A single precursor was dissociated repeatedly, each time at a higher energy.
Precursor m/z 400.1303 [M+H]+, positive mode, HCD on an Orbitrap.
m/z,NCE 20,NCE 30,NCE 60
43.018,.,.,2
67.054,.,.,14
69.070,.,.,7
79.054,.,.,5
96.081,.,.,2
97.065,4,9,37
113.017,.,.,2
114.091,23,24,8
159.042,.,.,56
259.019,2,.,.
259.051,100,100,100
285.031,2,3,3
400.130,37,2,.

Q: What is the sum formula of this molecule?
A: C18H20F3N3O2S
Q: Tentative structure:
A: NC(C(=O)Nc1ncc(Cc2ccc(C(F)(F)F)cc2)s1)C1CCOCC1
